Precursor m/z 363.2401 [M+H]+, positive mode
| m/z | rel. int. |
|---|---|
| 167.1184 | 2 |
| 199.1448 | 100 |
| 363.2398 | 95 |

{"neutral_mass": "362.2318", "formula": "C19H30N4O3", "fragments": "199.1448 C10H19N2O2+", "smiles": "C(NC(=O)N1CCC(Oc2cccnc2)C1)C1CCN(CCOC)CC1", "name": "N-{[1-(2-methoxyethyl)piperidin-4-yl]methyl}-3-(pyridin-3-yloxy)pyrrolidine-1-carboxamide", "instrument": "Bruker timsTOF Pro 2", "collision_energy": "20 eV", "ccs": "180.2"}
